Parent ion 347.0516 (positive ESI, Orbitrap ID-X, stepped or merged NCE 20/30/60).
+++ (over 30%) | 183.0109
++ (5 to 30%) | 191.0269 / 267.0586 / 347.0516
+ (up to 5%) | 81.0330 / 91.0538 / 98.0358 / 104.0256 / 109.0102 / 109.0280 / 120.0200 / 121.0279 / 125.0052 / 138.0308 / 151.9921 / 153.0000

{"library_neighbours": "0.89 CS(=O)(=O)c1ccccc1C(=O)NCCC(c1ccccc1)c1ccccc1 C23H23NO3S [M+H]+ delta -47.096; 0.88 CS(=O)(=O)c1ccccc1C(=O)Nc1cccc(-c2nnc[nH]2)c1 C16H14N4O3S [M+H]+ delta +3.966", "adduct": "[M+H]+", "formula": "C16H14N2O3S2", "smiles": "Cc1nc2cc(NC(=O)c3ccccc3S(C)(=O)=O)ccc2s1"}
